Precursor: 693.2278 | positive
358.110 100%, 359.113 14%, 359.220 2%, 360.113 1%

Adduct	[2M+Na]+
Neutral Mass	335.1191
Formula	C17H21NO4S
Instrument	Bruker timsTOF Pro 2
Collision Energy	60 eV
Ccs	261.1
